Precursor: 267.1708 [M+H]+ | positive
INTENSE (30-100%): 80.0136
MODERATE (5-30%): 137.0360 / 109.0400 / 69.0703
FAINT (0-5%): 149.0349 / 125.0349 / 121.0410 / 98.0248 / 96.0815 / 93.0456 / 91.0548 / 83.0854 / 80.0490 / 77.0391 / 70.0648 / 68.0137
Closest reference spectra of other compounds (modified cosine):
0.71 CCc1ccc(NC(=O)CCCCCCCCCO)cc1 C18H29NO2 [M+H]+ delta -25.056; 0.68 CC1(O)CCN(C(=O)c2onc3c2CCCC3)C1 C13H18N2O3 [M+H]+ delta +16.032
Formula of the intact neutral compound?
C14H22N2O3
Diagnostic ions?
70.0648 = pyrrolinium (proline/pyrrolidine immonium)
Report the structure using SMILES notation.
COC(=O)c1cnoc1CN1CCCC1C(C)(C)C
Instrument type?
Bruker timsTOF Pro 2
Which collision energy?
60 eV
CCS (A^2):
162.9
